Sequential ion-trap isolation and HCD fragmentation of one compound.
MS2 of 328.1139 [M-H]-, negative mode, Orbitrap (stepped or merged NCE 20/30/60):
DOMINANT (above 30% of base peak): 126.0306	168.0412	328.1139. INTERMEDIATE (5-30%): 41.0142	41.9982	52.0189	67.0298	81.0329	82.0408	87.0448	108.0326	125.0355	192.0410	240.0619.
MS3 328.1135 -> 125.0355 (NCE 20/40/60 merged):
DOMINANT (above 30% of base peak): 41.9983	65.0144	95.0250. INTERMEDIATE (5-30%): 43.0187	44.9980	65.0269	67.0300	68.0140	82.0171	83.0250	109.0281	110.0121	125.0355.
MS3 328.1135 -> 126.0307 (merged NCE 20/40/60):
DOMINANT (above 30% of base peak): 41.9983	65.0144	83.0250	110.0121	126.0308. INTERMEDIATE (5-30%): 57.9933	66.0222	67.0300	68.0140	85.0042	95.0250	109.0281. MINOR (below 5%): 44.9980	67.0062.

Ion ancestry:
C13H18N3O7- -(C8H13NO5)-> C5H5N2O2-
C13H18N3O7- -(C9H14O5)-> C4H4N3O2-
{"formula": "C13H19N3O7", "class": "Nucleosides, nucleotides, and analogues / Pyrimidine nucleosides", "smiles": "CC(C)C(=O)OCC1OC(n2ccc(NO)nc2=O)C(O)C1O"}
